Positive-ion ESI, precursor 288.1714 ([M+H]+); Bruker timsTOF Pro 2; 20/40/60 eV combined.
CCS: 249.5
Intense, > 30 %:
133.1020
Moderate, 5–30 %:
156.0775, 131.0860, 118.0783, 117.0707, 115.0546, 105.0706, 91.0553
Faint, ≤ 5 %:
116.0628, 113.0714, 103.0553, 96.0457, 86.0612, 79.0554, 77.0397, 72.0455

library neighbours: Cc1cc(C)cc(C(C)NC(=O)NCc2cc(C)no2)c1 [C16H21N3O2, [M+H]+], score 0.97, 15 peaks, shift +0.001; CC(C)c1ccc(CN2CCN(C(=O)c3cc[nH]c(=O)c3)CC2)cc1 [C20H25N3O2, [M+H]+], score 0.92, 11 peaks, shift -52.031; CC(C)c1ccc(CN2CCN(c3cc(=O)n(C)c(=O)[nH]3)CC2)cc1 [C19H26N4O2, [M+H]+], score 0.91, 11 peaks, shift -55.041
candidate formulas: C8H23ClFN7O (+1.6 ppm), C16H21N3O2 (+2.6 ppm), C9H18FN9O (+8.0 ppm); 14 CHNOPSFCl formulas within 10 ppm
formula: C16H21N3O2
fragments: 133.1020 C10H13+; 131.0860 C10H11+; 115.0546 C9H7+; 105.0706 C8H9+; 91.0553 C7H7+
smiles: Cc1cc(C)cc(C(C)NC(=O)Nc2c(C)noc2C)c1
